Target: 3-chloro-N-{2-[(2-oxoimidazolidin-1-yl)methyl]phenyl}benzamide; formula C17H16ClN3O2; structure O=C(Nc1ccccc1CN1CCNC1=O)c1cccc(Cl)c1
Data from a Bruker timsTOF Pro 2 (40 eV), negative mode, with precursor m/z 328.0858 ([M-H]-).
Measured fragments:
**+++ (>30%)** 85.040 [C3H5N2O-]	257.051 [C14H10ClN2O-]
**++ (5-30%)** 117.048	118.031 [C7H4NO-]	144.046 [C9H6NO-]	328.085 [C17H15ClN3O2-]
